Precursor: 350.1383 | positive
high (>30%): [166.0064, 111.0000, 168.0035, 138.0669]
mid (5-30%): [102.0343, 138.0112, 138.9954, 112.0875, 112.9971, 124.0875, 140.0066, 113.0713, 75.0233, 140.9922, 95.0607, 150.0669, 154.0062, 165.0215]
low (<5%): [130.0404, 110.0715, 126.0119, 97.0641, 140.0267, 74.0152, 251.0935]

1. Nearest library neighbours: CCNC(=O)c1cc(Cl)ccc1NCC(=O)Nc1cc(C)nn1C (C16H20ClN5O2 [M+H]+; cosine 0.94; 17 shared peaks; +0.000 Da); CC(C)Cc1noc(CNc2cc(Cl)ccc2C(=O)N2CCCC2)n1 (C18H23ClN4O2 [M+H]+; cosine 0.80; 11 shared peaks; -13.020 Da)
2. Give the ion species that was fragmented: [M+H]+
3. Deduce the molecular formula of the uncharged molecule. C16H20ClN5O2
4. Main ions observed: 166.0064 C8H5ClNO+; 138.0669 C6H8N3O+; 138.0112 C7H5ClN+; 111.0000 C6H4Cl+; 102.0343 C7H4N+
5. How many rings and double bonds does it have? 9
6. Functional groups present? amide, aniline nitrogen, benzene ring, pyrazole, aryl chloride
7. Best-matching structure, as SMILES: c1c(Cl)ccc(C(=O)NCC)c1NCC(=O)Nc1cc(C)nn1C
8. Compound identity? 4-chloro-2-({[(1,3-dimethyl-1H-pyrazol-5-yl)carbamoyl]methyl}amino)-N-ethylbenzamide
9. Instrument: Bruker timsTOF Pro 2
10. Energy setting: 60 eV
11. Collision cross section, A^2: 184.7
